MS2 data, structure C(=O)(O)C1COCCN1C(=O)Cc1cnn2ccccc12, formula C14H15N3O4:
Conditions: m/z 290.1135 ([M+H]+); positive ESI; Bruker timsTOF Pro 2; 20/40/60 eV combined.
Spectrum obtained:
78.0341	9
86.0604	4
104.0498	24
131.0609	100
133.0752	5
159.0558	12
177.0661	8
290.1140	34
CCS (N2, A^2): 165.6
